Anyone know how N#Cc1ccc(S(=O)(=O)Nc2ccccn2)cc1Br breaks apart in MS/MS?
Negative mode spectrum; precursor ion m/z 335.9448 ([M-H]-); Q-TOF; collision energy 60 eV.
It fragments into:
78.920 → 1000 Br- / 91.031 → 159 C5H3N2- / 93.047 → 441 C5H5N2- / 115.028 → 34 / 141.046 → 149 / 165.047 → 54 / 192.058 → 25
Ion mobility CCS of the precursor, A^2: 161.6
